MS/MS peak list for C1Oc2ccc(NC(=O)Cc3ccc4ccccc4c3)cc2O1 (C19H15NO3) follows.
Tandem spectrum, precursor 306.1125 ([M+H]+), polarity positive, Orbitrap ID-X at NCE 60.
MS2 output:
80.0496 = 34% [C5H6N+], 108.0447 = 59% [C6H6NO+], 115.0547 = 3%, 136.0400 = 2% [C7H6NO2+], 138.0555 = 13% [C7H8NO2+], 141.0705 = 100% [C11H9+]
